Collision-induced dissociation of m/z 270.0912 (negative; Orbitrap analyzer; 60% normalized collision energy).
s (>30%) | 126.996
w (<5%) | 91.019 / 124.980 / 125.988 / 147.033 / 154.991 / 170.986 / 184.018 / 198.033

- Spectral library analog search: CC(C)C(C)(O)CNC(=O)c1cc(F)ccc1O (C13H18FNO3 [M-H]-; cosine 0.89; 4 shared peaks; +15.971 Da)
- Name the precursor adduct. [M-H]-
- Proposed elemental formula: C13H18ClNO3
- Assign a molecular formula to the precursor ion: C13H17ClNO3-
- Which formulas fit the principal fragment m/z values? 126.996 C6H4ClO-, 125.988 C6H3ClO-, 91.019 C6H3O-
- Rings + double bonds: 5
- Functional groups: amide, phenol, alcohol, benzene ring, aryl chloride
- Resolved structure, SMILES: CCN(CC(C)(C)O)C(=O)c1cc(Cl)ccc1O
